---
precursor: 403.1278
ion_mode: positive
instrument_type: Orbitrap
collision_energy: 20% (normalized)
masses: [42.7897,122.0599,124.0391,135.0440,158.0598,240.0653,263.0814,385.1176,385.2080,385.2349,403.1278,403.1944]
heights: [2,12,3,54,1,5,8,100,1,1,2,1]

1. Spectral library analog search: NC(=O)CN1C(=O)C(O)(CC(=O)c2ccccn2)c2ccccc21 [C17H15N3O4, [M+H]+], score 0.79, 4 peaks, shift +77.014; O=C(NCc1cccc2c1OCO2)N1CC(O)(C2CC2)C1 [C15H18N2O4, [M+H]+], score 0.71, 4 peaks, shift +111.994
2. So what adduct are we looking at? [M+H]+
3. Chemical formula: C23H18N2O5
4. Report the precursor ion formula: C23H19N2O5+
5. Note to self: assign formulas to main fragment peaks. 385.1176 C23H17N2O4+, 263.0814 C16H11N2O2+, 240.0653 C14H10NO3+, 135.0440 C8H7O2+, 122.0599 C7H8NO+
6. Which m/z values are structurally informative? 135.0440 = methylenedioxybenzyl or methoxybenzoyl
7. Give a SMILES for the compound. c12ccccc1N(Cc1ccc3c(c1)OCO3)C(=O)C2(O)CC(=O)c1ccccn1
8. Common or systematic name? 1-(1,3-benzodioxol-5-ylmethyl)-3-hydroxy-3-[2-oxo-2-(2-pyridinyl)ethyl]-1,3-dihydro-2H-indol-2-one
